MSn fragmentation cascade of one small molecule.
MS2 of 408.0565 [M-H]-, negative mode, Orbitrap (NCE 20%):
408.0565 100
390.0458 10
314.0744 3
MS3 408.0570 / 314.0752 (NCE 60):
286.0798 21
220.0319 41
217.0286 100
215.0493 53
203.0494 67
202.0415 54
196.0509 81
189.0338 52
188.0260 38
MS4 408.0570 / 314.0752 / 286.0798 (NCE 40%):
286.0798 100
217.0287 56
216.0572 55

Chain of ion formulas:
C14H14F3N3O6P-, minus CH3O3P gives C13H11F3N3O3-, minus CO gives C12H11F3N3O2-
Assigned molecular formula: C14H15F3N3O6P. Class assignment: Organoheterocyclic compounds > Diazanaphthalenes > Benzodiazines. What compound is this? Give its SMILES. O=c1[nH]c2cc(C(F)(F)F)c(N3CCOCC3)cc2n(CP(=O)(O)O)c1=O. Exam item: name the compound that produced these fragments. Fanapanel.
